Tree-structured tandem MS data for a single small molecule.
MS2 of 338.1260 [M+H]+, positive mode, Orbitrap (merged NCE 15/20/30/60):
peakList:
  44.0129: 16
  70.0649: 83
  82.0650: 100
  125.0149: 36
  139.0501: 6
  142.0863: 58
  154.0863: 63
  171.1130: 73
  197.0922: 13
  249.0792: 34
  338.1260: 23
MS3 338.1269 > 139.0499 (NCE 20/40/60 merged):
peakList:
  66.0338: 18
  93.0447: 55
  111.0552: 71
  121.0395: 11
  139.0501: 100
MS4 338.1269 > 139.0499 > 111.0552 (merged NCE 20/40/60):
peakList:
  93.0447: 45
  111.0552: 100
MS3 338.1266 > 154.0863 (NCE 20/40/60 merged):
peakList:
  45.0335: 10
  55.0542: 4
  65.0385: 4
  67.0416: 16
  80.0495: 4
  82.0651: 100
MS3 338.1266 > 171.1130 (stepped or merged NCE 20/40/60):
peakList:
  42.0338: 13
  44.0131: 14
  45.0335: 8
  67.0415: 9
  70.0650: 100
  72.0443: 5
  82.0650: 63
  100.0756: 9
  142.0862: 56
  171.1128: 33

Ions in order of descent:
C16H21ClN3O3+ -(C10H14ClNO)-> C6H7N2O2+ -(CO)-> C5H7N2O+
C16H21ClN3O3+ -(C8H9ClN2O)-> C8H12NO2+
C16H21ClN3O3+ -(C8H6ClNO)-> C8H15N2O2+
Q: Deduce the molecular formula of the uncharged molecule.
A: C16H20ClN3O3
Q: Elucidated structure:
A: CC1OC2(CCN(C(=O)NCc3ccccc3Cl)CC2)NC1=O
Q: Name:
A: N-[(2-chlorophenyl)methyl]-2-methyl-3-oxo-1-oxa-4,8-diazaspiro[4.5]decane-8-carboxamide
